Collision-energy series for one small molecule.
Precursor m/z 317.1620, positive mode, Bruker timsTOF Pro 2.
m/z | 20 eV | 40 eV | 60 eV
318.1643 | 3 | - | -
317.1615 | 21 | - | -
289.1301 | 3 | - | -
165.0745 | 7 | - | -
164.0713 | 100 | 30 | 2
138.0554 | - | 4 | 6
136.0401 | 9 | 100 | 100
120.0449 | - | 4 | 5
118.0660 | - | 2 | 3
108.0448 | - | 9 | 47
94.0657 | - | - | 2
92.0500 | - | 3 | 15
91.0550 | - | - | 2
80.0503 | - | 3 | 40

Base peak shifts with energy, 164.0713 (C9H10NO2+) first, then 136.0401 (C7H6NO2+) at the top of the ramp.
- Which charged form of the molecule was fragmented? [M+H]+
- Interpreted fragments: 164.0713 C9H10NO2+; 136.0401 C7H6NO2+; 108.0448 C6H6NO+; 92.0500 C6H6N+; 80.0503 C5H6N+
- Chemical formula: C16H20N4O3
- Output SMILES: CCOc1nc(C)ccc1C(=O)NC1CC(O)C1n1cccn1
